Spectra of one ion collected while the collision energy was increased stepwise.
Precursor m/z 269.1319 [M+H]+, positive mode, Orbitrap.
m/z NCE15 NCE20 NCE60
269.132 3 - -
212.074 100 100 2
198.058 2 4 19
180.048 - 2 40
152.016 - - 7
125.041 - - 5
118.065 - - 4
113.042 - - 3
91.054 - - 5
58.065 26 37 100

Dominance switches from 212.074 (C10H14NO2S+) to 58.065 (C3H8N+) across the collision energy range.
FRAGMENTS: 212.074 C10H14NO2S+, 198.058 C9H12NO2S+, 180.048 C9H10NOS+, 58.065 C3H8N+
FORMULA: C13H20N2O2S
SMILES: COC(=O)c1c(N)sc2c1CC(C)(C)NC2(C)C
